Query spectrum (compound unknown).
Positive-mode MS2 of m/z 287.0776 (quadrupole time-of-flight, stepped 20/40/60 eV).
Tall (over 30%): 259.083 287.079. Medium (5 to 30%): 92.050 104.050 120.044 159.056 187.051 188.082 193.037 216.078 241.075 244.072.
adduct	[M+H]+
formula	C13H10N4O4
smiles	Cn1c(=O)[nH]c(=O)c2nc(C=Cc3ccco3)c(O)nc21
